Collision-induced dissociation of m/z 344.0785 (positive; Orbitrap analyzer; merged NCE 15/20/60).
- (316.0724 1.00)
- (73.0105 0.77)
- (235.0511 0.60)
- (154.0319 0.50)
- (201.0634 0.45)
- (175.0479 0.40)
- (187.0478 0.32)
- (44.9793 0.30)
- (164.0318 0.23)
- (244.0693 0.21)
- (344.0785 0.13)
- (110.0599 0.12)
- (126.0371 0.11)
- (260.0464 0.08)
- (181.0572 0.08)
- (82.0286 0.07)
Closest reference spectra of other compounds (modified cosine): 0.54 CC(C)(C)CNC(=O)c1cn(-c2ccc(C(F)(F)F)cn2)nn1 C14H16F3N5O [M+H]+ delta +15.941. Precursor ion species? [M+H]+. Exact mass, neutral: 343.0715. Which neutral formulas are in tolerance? C13H12F3N5OS (-0.7 ppm), C14H14FNO8 (+2.6 ppm), C10H18F5NO2S2 (+3.8 ppm); 45 CHNOPSFCl formulas within 5 ppm. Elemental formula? C13H12F3N5OS. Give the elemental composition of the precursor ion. C13H13F3N5OS+. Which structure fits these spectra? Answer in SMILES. Cc1nnsc1C(=O)NC1CN(c2cc(C(F)(F)F)ccn2)C1.
